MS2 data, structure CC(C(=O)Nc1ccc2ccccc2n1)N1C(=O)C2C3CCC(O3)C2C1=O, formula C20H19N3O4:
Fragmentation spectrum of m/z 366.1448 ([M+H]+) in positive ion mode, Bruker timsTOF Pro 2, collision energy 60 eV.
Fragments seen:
Major (over 30%): 77.0389 [C6H5+], 79.0546 [C6H7+], 95.0496 [C6H7O+], 97.0651 [C6H9O+], 107.0496 [C7H7O+], 123.0444 [C7H7O2+], 128.0500 [C9H6N+], 145.0764 [C9H9N2+]
